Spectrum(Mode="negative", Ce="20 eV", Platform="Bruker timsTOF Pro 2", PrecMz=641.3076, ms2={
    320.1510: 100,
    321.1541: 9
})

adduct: [2M-H]-
neutral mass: 321.1576
formula: C17H23NO5
groups: carboxylic acid; amide; alcohol; benzene ring; piperidine
smiles: CC(C)Oc1cccc(CC(=O)N2CCCC(O)(C(=O)O)C2)c1
